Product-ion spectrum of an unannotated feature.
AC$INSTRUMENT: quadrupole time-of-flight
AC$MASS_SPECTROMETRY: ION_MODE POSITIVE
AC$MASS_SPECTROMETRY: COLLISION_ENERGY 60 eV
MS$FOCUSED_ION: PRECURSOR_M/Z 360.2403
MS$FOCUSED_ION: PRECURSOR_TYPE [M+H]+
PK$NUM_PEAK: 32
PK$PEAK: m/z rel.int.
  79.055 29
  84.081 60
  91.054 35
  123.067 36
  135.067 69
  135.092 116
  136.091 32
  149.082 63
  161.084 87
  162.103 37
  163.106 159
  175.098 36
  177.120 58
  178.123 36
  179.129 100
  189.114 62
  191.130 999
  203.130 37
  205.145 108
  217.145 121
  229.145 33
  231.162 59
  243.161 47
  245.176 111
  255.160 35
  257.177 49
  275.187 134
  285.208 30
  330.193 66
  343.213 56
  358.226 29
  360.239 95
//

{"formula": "C19H29N5O2", "smiles": "NC(=O)C1CCOC1C1CCN(c2cc(N3CCCCC3)ncn2)CC1"}
